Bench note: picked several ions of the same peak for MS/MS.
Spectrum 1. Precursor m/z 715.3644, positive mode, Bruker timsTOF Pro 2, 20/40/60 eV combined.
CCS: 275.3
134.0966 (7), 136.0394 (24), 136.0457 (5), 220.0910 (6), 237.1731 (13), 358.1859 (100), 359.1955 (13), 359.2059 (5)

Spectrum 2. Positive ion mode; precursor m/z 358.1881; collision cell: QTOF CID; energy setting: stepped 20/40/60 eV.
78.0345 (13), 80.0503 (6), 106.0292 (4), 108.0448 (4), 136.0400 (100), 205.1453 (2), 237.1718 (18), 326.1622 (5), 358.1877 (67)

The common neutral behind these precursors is 357.1786 from 715.3644 as [2M+H]+, 357.1808 from 358.1881 as [M+H]+.
Formula	C18H23N5O3
Fragments	from the [2M+H]+ precursor, 358.1859 C18H24N5O3+, 136.0394 C7H6NO2+
Smiles	COCc1n[nH]c(C2CN(C(=O)c3cccnc3OC)CC2C2CC2)n1
